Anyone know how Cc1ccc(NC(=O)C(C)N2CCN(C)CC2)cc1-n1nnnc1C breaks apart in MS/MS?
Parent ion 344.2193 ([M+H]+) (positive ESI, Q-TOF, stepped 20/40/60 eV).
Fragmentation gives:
>30% | 84.081; 127.124
5-30% | 70.065; 98.084; 112.100; 301.202; 316.214; 344.219
CCS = 183.0
